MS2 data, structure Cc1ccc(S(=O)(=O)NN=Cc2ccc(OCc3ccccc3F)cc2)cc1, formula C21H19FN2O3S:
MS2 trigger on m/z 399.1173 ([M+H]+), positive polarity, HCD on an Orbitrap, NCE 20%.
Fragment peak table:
strong (>30%): 399.1173 109.0447
medium (5-30%): 244.1008 243.0931 157.0317
weak (<5%): 215.0974 139.0211 135.0553
